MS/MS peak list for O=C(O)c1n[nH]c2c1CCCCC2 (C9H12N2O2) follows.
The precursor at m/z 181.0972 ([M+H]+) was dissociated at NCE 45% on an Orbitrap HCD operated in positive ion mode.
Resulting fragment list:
high, above 30% of base peak: 181.097 163.086 135.092 108.081
mid, 5-30%: 120.068 118.065 116.049 107.060 95.073 94.065 93.057 91.054 81.070 81.045 80.049 67.054
